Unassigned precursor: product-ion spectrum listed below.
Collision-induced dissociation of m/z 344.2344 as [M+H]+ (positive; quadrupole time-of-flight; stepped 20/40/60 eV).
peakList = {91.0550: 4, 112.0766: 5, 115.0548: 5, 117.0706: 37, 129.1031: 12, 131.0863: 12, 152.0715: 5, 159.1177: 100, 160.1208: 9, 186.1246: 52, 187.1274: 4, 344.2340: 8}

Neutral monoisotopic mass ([M+H]+): 344.2344 - 1.0073 = 343.2271 Da
Tolerance 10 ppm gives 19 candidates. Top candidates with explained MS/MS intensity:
C20H29N3O2 +3.3 ppm, 95%
C13H26FN9O +7.8 ppm, 70%
C25H29N -8.4 ppm, 65%
m/z 152.0715 fits C8H10NO2+ from C20H29N3O2 but has no sub-formula in C13H26FN9O.
Since C20H29N3O2 explains more fragment intensity than any rival, it was chosen (+3.3 ppm, RDBE 8).
Fragment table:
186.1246 C8H16N3O2+, loss of C12H14
159.1177 C12H15+, loss of C8H15N3O2
152.0715 C8H10NO2+, loss of C12H20N2
131.0863 C10H11+, loss of C10H19N3O2
129.1031 C6H13N2O+, loss of C14H17NO
117.0706 C9H9+, loss of C11H21N3O2
115.0548 C9H7+, loss of C11H23N3O2
112.0766 C6H10NO+, loss of C14H20N2O
91.0550 C7H7+, loss of C13H23N3O2; benzyl/tropylium
Which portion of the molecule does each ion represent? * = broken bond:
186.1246 *NCC(=O)N1CCCC(C(N)=O)C1
159.1177 *C(C)c1ccc2c(c1)CCCC2
152.0715 *CC(=O)N1CCCC(C(*)=O)C1
131.0863 *c1ccc2c(c1)CCCC2
So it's CC(NCC(=O)N1CCCC(C(N)=O)C1)c1ccc2c(c1)CCCC2, which fits C20H29N3O2.
